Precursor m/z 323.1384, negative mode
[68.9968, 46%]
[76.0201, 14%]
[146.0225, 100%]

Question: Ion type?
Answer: [M-H]-
Question: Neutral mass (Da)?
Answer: 324.1449
Question: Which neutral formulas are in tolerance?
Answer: C17H19F3N2O (+2.2 ppm), C15H16N8O (+3.0 ppm), C11H24N4O5S (-3.3 ppm), C10H16F4N8 (+7.0 ppm); 40 CHNOPSFCl formulas within 10 ppm
Question: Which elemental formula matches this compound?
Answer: C17H19F3N2O
Question: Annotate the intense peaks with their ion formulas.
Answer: 146.0225 C6H3F3N-, 68.9968 CF3-
Question: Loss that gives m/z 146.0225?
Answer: C11H15NO
Question: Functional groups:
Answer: amide; pyridine; trifluoromethyl
Question: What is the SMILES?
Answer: O=C(NC1CC2CC1C1CCCC21)c1ccc(C(F)(F)F)nc1
Question: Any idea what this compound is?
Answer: N-{tricyclo[5.2.1.0,2,6]decan-8-yl}-6-(trifluoromethyl)pyridine-3-carboxamide
Question: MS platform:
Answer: Bruker timsTOF Pro 2
Question: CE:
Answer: 60 eV
Question: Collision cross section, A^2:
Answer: 177.4
